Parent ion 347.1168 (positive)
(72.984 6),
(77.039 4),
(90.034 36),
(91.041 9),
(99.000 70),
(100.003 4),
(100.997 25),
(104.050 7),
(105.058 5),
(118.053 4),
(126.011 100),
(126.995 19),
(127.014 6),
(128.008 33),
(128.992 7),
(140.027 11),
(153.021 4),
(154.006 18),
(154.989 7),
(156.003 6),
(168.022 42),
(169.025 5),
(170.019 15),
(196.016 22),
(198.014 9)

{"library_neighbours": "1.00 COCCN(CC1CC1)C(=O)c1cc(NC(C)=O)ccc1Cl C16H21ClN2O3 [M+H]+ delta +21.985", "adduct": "[M+H]+", "formula": "C18H19ClN2O3", "fragments": "196.016 C9H7ClNO2+; 168.022 C8H7ClNO+; 154.006 C7H5ClNO+; 140.027 C7H7ClN+; 126.011 C6H5ClN+; 105.058 C7H7N+; 104.050 C7H6N+; 90.034 C6H4N+", "diagnostic_ions": "77.039 = phenyl", "smiles": "CC(=O)Nc1ccc(Cl)c(C(=O)NCCOc2ccc(C)cc2)c1", "name": "2-chloro-5-acetamido-N-[2-(4-methylphenoxy)ethyl]benzamide", "instrument": "Bruker timsTOF Pro 2", "collision_energy": "60 eV", "ccs": "185.8"}
